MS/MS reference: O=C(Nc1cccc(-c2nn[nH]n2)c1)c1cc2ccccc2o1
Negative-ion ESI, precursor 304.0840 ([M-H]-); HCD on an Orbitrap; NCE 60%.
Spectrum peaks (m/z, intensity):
s (30-100%): 41.9981 [CNO-], 117.0342 [C8H5O-], 142.0293 [C9H4NO-]
m (5-30%): 93.0340, 95.0248, 102.0343 [C7H4N-], 103.0422 [C7H5N-], 114.0344 [C8H4N-], 144.0448 [C9H6NO-], 204.0570, 205.0649, 218.0604 [C15H8NO-]
